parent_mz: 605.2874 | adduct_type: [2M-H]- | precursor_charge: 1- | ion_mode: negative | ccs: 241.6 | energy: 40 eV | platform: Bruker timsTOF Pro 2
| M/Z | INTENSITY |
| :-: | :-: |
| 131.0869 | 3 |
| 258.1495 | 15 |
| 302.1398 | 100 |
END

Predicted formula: C17H21NO4. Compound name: 1-[1-(3-methoxy-4-methylphenyl)cyclopropanecarbonyl]pyrrolidine-3-carboxylic acid. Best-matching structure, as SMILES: COc1cc(C2(C(=O)N3CCC(C(=O)O)C3)CC2)ccc1C.
